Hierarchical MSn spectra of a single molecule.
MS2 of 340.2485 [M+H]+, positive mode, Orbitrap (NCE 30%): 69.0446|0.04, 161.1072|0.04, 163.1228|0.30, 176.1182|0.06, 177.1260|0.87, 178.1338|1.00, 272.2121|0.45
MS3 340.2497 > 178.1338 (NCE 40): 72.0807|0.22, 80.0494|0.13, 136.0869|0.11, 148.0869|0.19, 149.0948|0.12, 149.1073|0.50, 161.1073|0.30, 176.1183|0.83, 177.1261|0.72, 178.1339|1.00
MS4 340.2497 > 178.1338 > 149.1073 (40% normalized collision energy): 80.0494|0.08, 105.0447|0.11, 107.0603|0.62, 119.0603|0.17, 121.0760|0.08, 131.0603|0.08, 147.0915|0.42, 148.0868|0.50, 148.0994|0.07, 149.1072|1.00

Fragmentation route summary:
C20H30N5+ -(C10H14N2)-> C10H16N3+ -(CH3N)-> C9H13N2+
Question: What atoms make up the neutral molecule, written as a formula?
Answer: C20H29N5
Question: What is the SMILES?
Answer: c1cc(CNC(c2ncc[nH]2)C2CCCCC2)cc(N2CCCC2)n1
